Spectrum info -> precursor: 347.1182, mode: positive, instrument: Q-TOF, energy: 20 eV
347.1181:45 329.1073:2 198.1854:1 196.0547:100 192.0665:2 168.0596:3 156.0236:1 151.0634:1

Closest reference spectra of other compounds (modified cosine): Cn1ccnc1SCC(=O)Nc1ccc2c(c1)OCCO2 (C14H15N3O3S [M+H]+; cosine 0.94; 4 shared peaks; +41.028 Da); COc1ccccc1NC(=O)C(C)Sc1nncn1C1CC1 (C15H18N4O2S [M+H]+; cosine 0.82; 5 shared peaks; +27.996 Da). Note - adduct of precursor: [M+H]+. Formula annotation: C16H18N4O3S. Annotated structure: C=CCn1c(C)nnc1SCC(=O)Nc1ccc2c(c1)OCCO2.
